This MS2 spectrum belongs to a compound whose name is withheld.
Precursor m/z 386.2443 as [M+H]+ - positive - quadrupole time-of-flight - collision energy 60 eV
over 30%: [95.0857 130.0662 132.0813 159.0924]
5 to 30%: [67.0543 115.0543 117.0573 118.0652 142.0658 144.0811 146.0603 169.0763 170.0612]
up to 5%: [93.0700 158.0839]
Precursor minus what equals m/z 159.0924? C12H21NO3. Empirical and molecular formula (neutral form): C22H31N3O3. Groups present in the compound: amide; alcohol; benzene ring; indole. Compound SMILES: CC(C)C(=O)NC(Cc1c[nH]c2ccccc12)C(=O)NC1CCCC1CCO.
